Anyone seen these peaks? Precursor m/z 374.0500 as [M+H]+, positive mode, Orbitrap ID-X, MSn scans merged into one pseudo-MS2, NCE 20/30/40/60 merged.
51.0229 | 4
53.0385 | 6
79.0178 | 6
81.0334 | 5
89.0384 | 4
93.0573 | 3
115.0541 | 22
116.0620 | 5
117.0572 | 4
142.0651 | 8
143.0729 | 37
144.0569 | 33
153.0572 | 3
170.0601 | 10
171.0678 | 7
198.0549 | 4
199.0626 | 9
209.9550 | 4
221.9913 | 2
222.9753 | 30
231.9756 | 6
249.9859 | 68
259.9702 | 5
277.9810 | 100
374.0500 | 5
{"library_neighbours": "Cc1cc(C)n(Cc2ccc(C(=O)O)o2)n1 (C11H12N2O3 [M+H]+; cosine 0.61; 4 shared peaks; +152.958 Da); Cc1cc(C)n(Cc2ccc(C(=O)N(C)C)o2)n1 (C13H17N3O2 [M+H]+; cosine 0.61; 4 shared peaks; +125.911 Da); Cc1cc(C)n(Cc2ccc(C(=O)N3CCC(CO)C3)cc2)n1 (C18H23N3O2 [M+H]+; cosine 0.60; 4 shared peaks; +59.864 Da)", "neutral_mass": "373.0426", "formula": "C17H16BrN3O2", "fragments": "277.9810 C12H9BrNO2+, 249.9859 C11H9BrNO+, 231.9756 C11H7BrN+, 199.0626 C12H9NO2+, 171.0678 C11H9NO+, 170.0601 C11H8NO+, 143.0729 C10H9N+, 142.0651 C10H8N+", "smiles": "Cc1cc(C)n(Cc2ccc(C(=O)Nc3cccc(Br)c3)o2)n1", "name": "N-(3-bromophenyl)-5-[(3,5-dimethyl-1H-pyrazol-1-yl)methyl]-2-furamide"}
